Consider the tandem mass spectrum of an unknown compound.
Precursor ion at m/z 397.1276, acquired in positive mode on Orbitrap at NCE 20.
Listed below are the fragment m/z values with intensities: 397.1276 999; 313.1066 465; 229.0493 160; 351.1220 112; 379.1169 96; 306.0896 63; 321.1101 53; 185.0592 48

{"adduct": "[M+H-H2O]+", "fragments": "379.1169 C22H19O6+; 351.1220 C21H19O5+; 321.1101 C20H17O4+; 313.1066 C18H17O5+; 306.0896 C19H14O4+; 229.0493 C13H9O4+; 185.0592 C12H9O2+", "neutral_losses": "H2O (water) to 379.1169; CH2O2 (formic acid (or H2O + CO)) to 351.1220", "formula": "C22H22O8", "class": "Lignan lactones / Podophyllotoxins", "np_class": "Shikimates and Phenylpropanoids; Lignans; Arylnaphthalene and aryltetralin lignans", "groups": "lactone; alcohol; methoxy; benzene ring", "name": "(-)-epipodophyllotoxin", "smiles": "COc1cc(C2c3cc4c(cc3C(O)C3COC(=O)C23)OCO4)cc(OC)c1OC"}
